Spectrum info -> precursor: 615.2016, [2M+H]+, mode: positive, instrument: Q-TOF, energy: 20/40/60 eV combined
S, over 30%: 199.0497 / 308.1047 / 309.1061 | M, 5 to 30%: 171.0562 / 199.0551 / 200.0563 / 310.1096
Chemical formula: C17H13N3O3. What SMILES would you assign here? O=C(Nc1ccccc1O)c1cccc(Oc2cnccn2)c1.
